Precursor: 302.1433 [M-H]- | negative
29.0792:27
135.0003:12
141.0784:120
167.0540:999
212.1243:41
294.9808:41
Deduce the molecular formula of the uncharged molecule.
C12H19F2N5O2
Which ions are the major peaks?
141.0784 C5H9N4O-
Which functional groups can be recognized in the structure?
methoxy; urea; piperidine
Structure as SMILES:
COCc1nnc(CNC(=O)N2CCC(F)(F)CC2C)[nH]1
Which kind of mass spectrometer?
Bruker timsTOF Pro 2
Energy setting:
20 eV
CCS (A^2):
193.0
